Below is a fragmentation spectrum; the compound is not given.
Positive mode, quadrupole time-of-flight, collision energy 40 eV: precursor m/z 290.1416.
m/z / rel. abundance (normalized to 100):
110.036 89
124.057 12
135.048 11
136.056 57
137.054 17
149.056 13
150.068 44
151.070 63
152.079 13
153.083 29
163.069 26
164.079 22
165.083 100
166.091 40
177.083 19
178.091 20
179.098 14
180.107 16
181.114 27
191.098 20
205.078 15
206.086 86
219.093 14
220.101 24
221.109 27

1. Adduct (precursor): [M+H]+
2. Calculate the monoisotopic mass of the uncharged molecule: 289.1339
3. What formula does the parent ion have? C14H17FN5O+
4. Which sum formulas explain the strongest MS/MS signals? 206.086 C9H9FN5+, 165.083 C9H10FN2+, 110.036 C4H4N3O+
5. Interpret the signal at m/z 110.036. C4H4N3O+
6. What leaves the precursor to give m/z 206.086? C5H8O
7. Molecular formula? C14H16FN5O
8. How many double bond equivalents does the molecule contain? 9
9. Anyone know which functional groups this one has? amide; aniline nitrogen; benzene ring; aryl fluoride
10. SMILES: CN1CCCN(C(=O)Cn2cncn2)c2ccc(F)cc21
